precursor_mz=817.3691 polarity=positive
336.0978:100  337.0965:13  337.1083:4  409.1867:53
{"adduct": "[2M+H]+", "neutral_mass": "408.1798", "formula": "C22H24N4O4", "rdbe": "13", "smiles": "CCN(CC)C(=O)c1cccc(NC(=O)c2ccc3c(=O)n(CC)c(=O)[nH]c3c2)c1", "name": "N-[3-(diethylcarbamoyl)phenyl]-3-ethyl-2,4-dioxo-1,2,3,4-tetrahydroquinazoline-7-carboxamide", "instrument": "Bruker timsTOF Pro 2", "collision_energy": "60 eV", "ccs": "289.6"}
